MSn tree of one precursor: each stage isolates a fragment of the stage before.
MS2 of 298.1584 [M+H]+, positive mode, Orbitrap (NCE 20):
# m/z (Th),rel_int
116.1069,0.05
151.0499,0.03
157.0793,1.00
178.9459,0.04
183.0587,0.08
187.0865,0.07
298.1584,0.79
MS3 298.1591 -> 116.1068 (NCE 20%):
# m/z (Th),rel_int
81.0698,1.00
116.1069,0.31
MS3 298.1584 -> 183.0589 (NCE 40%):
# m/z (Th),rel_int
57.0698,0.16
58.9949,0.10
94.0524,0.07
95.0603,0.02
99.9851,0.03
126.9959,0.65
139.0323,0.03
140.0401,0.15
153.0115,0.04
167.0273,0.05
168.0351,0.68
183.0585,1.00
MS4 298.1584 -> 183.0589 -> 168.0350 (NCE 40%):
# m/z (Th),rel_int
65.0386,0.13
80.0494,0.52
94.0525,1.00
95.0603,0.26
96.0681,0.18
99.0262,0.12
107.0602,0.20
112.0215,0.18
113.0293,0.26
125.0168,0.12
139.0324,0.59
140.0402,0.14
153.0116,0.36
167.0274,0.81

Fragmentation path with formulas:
C14H24N3O2S+ -(C8H10N2OS)-> C6H14NO+
C14H24N3O2S+ -(C6H13NO)-> C8H11N2OS+ -(CH3)-> C7H8N2OS+
1. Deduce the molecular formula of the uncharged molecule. C14H23N3O2S
2. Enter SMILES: CC(C)(C)c1cnc(NC(=O)NC2CC(O)C2(C)C)s1
3. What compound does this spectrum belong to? 1-(5-tert-butyl-1,3-thiazol-2-yl)-3-(3-hydroxy-2,2-dimethylcyclobutyl)urea
